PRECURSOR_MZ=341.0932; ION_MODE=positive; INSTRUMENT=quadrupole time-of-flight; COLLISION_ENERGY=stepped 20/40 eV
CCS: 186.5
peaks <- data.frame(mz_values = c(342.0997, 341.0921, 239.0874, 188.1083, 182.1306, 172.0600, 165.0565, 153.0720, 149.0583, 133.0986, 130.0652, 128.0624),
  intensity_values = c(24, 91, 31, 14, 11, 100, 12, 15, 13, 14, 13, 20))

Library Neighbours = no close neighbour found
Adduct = [M+Na]+
Formula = C16H18N2O3S
Fragments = 172.0600 C8H9N2NaO+
Rdbe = 9
Smiles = Cc1ccc(S(=O)(=O)N2CC(C)Oc3ncccc32)c(C)c1
